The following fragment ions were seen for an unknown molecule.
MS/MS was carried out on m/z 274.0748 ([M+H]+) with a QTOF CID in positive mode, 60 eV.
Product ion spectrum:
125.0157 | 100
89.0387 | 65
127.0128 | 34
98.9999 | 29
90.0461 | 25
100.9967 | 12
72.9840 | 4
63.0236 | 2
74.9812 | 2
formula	C14H12ClN3O
smiles	Cc1nn(Cc2ccc(Cl)cc2)c(=O)c(C#N)c1C
name	2-[(4-chlorophenyl)methyl]-5,6-dimethyl-3-oxo-2,3-dihydropyridazine-4-carbonitrile
